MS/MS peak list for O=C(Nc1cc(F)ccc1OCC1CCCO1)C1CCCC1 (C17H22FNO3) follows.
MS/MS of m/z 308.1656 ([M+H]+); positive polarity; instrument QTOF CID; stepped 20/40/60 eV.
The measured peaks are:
w, <5%:
67.054, 152.051, 224.108
m, 5-30%:
85.065, 194.098, 308.166
s, >30%:
69.070, 97.065, 212.108
